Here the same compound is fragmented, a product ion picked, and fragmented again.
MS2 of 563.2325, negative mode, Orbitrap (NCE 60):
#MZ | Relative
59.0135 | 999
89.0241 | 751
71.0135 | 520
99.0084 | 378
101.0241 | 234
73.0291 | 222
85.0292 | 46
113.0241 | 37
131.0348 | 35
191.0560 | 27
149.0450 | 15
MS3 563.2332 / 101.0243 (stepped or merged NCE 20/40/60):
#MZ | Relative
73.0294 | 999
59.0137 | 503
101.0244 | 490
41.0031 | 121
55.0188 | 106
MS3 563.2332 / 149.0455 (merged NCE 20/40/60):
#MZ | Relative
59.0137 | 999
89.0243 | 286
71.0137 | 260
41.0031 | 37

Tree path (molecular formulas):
C25H39O14-, minus C21H34O11 gives C4H5O3-
C25H39O14-, minus C20H30O9 gives C5H9O5-
What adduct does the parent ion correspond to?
[M+HCOO]-
Give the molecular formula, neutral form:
C24H38O12
Into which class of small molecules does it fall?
Prenol lipids / Terpene glycosides
In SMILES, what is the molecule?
CC(=O)C=C=C1C(C)(C)CC(O)CC1(C)OC1OC(COC2OCC(O)(CO)C2O)C(O)C(O)C1O
